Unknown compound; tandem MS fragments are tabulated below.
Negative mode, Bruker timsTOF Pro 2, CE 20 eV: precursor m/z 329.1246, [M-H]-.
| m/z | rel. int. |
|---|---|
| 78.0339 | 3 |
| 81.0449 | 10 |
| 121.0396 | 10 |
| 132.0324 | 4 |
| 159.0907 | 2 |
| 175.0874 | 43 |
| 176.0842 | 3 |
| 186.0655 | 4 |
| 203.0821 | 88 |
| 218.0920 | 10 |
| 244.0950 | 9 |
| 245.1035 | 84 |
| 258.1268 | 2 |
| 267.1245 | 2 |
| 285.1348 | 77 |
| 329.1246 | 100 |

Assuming [M-H]-, what neutral mass results? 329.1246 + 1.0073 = 330.1319 Da.
Mass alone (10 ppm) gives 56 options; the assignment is C16H18N4O4, error -2.8 ppm, RDBE 10.
Fragment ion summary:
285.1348 C15H17N4O2-, loss of carbon dioxide (CO2)
245.1035 C12H13N4O2-, loss of C4H4O2
203.0821 C11H11N2O2-, loss of C5H6N2O2
175.0874 C10H11N2O-, loss of C6H6N2O3
121.0396 C6H5N2O-, loss of C10H12N2O3
81.0449 C4H5N2-, loss of C12H12N2O4
78.0339 C5H4N-, loss of C11H13N3O4
The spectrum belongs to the C16H18N4O4 compound CC(C)C(NC(=O)c1cncc(C(=O)O)c1)c1nc(C2CC2)no1.
